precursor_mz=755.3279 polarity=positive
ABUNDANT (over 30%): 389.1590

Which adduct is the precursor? [2M+Na]+
What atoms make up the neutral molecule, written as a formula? C20H22N4O3
Which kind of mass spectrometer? Bruker timsTOF Pro 2
Collision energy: 20 eV
CCS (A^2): 275.7
